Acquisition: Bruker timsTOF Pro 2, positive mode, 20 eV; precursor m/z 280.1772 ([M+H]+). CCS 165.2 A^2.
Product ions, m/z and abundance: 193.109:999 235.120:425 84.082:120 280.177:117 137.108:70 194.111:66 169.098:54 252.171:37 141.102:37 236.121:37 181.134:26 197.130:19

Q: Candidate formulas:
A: C13H21N5O2 (+1.4 ppm), C12H26ClN3O2 (-5.1 ppm), C12H25NO6 (+6.2 ppm); 7 CHNOPSFCl formulas within 10 ppm
Q: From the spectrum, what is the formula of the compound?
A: C13H21N5O2
Q: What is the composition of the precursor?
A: C13H22N5O2+
Q: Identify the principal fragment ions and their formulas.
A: 235.120 C11H15N4O2+; 193.109 C9H13N4O+; 169.098 C8H13N2O2+; 141.102 C7H13N2O+; 137.108 C8H13N2+; 84.082 C5H10N+
Q: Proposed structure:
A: CCNC(=O)CC1CCCCN1C(=O)c1cnnn1C
Q: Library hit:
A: N-ethyl-2-[1-(1-methyl-1H-1,2,3-triazole-5-carbonyl)piperidin-2-yl]acetamide
